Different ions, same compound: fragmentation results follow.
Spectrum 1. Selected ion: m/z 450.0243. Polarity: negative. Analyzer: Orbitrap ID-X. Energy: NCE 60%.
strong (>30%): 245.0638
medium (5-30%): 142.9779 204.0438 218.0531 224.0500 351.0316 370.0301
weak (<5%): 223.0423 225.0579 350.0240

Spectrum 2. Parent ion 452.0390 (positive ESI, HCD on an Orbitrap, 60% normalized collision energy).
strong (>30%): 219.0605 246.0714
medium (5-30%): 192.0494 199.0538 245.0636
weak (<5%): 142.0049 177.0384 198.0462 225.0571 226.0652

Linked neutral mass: 451.0316 from 450.0243 as [M-H]-, 451.0317 from 452.0390 as [M+H]+
formula	C18H12ClF2N5O3S
fragments	from the [M-H]- precursor, 245.0638 C12H7F2N4-, 225.0579 C12H6FN4-, 223.0423 C12H4FN4-
class	Pyridinesulfonamides
name	GCN2iB
smiles	COc1ncc(Cl)cc1S(=O)(=O)Nc1ccc(F)c(C#Cc2cnc(N)nc2)c1F
